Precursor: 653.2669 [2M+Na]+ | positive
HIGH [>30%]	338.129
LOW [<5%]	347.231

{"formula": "C17H18FN3O2", "instrument": "Bruker timsTOF Pro 2", "collision_energy": "40 eV", "ccs": "257.7"}
